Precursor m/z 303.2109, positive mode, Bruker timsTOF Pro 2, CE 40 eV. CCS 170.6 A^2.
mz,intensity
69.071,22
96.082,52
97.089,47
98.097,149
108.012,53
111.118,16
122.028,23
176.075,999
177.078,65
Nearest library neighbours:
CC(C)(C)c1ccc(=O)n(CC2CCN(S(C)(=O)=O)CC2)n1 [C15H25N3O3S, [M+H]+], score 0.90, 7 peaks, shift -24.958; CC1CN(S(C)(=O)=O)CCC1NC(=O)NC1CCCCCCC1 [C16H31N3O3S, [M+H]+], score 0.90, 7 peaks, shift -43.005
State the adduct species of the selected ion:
[M+H]+
Molecular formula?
C15H30N2O2S
Q: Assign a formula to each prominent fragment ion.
176.075 C7H14NO2S+; 108.012 C2H6NO2S+; 98.097 C6H12N+; 97.089 C6H11N+; 96.082 C6H10N+
Proposed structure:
CC1CC(C)(C)CC1NCC1CCN(S(C)(=O)=O)CC1
Identify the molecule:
N-[(1-methanesulfonylpiperidin-4-yl)methyl]-2,4,4-trimethylcyclopentan-1-amine
